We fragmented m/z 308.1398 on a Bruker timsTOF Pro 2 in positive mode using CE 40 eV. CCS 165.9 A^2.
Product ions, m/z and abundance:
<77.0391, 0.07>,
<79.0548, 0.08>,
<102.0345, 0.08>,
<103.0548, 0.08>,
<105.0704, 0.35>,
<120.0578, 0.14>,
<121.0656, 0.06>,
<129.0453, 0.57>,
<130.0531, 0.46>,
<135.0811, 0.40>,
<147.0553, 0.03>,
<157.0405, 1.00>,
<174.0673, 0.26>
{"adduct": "[M+H]+", "formula": "C18H17N3O2", "groups": "amide, methoxy, benzene ring", "smiles": "O(C)c1ccc(CCNC(=O)c2ccc3nccnc3c2)cc1"}
